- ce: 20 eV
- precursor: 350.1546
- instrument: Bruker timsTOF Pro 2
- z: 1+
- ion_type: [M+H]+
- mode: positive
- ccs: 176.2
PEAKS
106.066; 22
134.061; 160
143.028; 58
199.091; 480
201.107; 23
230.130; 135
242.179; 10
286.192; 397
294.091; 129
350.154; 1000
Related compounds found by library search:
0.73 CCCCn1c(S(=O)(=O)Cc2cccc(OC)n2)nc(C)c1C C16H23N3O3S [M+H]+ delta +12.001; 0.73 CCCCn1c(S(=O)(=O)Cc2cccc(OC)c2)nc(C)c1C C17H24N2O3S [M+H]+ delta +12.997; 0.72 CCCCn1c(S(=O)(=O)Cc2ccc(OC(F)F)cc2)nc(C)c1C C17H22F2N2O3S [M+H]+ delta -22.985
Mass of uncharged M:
349.1460
Formula:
C17H23N3O3S
Give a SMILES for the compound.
c1(S(=O)(=O)Cc2ccc(C(N)=O)cc2)nc(C)c(C)n1CC(C)C
